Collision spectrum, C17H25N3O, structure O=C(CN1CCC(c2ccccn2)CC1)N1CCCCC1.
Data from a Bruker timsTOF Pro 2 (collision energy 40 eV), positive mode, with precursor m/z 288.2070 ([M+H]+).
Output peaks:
  MZ:175.1234, rel_int:1000
  MZ:132.0811, rel_int:658
  MZ:146.0968, rel_int:161
  MZ:96.0811, rel_int:96
  MZ:144.0811, rel_int:67
  MZ:70.0657, rel_int:61
  MZ:118.0654, rel_int:60
  MZ:117.0573, rel_int:51
  MZ:147.0917, rel_int:39
  MZ:94.0656, rel_int:22
  MZ:80.0499, rel_int:22
Collision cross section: 170.5
